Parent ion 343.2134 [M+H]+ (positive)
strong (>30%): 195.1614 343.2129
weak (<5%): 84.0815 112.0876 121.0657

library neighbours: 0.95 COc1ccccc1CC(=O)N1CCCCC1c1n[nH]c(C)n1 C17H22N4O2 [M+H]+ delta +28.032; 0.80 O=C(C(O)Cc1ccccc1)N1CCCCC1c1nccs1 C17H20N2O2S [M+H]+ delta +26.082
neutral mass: 342.2056
candidate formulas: C19H26N4O2 (+1.6 ppm), C16H27FN4O3 (-1.7 ppm), C15H31FO7 (+2.2 ppm), C12H23FN10O (+6.1 ppm), C19H31FO2S (+9.5 ppm); 33 CHNOPSFCl formulas within 10 ppm
formula: C19H26N4O2
diagnostic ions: 84.0815 = tetrahydropyridinium (piperidine type)
smiles: COc1ccccc1CC(=O)N1CCCCC1c1n[nH]c(C(C)C)n1
name: 2-(2-methoxyphenyl)-1-{2-[5-(propan-2-yl)-1H-1,2,4-triazol-3-yl]piperidin-1-yl}ethan-1-one
instrument: Bruker timsTOF Pro 2
collision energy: 20 eV
ccs: 181.9
